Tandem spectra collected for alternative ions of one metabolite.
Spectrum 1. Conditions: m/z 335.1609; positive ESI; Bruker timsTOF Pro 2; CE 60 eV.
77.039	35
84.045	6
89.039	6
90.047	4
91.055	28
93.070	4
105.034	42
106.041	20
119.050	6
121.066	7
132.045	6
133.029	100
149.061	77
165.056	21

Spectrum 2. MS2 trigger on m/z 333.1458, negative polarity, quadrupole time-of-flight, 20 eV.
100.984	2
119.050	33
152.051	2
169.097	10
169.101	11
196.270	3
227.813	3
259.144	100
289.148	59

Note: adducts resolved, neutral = 334.1536 from 335.1609 as [M+H]+; 334.1531 from 333.1458 as [M-H]-.
1. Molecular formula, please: C17H22N2O5
2. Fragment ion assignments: from the [M-H]- precursor, 259.144 C15H19N2O2-, 119.050 C8H7O-
3. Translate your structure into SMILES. COc1ccc(CNC(=O)C2CC(=O)N(C(C)C)C2)cc1C(=O)O
